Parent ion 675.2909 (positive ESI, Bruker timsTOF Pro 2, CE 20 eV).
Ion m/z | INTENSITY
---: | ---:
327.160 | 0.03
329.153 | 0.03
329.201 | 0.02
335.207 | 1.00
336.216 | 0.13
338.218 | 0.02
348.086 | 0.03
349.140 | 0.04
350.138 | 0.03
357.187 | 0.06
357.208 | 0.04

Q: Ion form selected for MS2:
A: [2M+Na]+
Q: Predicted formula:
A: C15H23ClN4O2
Q: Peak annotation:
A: 349.140 C15H23ClN4NaO2+
Q: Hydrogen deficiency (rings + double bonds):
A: 6
